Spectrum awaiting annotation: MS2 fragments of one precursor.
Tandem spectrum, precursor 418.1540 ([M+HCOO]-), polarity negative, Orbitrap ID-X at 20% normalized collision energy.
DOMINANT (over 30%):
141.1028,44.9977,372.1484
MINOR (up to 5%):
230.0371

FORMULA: C20H24ClN3O2
SMILES: CNC(=O)C1CCCN(C(=O)NC(C)c2ccc(Cl)c3ccccc23)C1
